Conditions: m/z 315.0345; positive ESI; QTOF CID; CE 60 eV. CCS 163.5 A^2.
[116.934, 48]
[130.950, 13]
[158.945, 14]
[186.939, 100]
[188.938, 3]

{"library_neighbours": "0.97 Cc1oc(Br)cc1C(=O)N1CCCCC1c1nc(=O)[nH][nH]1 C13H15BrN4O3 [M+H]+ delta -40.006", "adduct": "[M+H]+", "formula": "C12H15BrN2O3", "fragments": "186.939 C6H4BrO2+, 158.945 C5H4BrO+, 130.950 C4H4Br+, 116.934 C3H2Br+", "smiles": "Cc1oc(Br)cc1C(=O)N1CCOC2CNCC21"}
